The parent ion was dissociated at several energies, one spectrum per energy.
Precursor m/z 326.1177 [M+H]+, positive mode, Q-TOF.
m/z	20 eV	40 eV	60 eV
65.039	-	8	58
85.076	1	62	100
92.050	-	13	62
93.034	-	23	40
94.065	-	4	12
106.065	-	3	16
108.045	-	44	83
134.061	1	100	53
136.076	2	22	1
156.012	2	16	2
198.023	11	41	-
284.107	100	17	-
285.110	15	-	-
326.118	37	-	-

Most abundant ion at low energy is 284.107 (C12H18N3O3S+); at high energy it is 85.076 (C4H9N2+).
formula: C14H19N3O4S
smiles: CC(=O)Nc1ccc(S(=O)(=O)N2CCN(C(C)=O)CC2)cc1
